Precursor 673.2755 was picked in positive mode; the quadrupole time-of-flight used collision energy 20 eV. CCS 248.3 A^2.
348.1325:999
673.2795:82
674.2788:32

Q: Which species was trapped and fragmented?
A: [2M+Na]+
Q: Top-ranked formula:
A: C18H19N3O3
Q: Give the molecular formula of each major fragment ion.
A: 348.1325 C18H19N3NaO3+
Q: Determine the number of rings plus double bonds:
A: 11
